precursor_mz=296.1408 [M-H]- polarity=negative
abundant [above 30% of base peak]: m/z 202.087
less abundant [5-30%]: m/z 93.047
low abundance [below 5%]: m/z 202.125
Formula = C17H19N3O2
Fragments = 202.087 C12H12NO2-, 93.047 C5H5N2-
Smiles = Cc1ccc(C)c2c(C)c(C(=O)NC(C)c3ncc[nH]3)oc12
Name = N-[(1R)-1-(1H-imidazol-2-yl)ethyl]-3,4,7-trimethyl-1-benzofuran-2-carboxamide
Instrument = Bruker timsTOF Pro 2
Collision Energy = 20 eV
Ccs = 178.1
